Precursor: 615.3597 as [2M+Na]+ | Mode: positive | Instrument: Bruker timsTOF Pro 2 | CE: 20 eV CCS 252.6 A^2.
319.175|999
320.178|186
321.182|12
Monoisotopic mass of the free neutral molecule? 296.1848. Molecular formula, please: C14H24N4O3. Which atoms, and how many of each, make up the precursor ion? C28H48N8NaO6+.
